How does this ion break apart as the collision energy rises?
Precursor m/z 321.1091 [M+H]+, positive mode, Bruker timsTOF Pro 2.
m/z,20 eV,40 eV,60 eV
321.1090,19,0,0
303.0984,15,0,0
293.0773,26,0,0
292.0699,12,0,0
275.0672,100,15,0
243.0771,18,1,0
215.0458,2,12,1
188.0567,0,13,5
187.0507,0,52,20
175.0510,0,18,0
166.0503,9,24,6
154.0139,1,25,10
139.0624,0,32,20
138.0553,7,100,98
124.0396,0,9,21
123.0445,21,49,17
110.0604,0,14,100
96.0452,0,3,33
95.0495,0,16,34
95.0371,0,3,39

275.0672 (C13H11N2O5+) is most intense at low collision energy but is overtaken by 110.0604 (C6H8NO+) at high collision energy.
Give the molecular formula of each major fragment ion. 303.0984 C15H15N2O5+, 293.0773 C13H13N2O6+, 292.0699 C13H12N2O6+, 275.0672 C13H11N2O5+, 243.0771 C13H11N2O3+, 215.0458 C11H7N2O3+, 187.0507 C10H7N2O2+, 166.0503 C8H8NO3+. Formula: C15H16N2O6. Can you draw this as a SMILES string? CCOc1ccc(OC)cc1NC(=O)c1cc(C(=O)OC)on1.
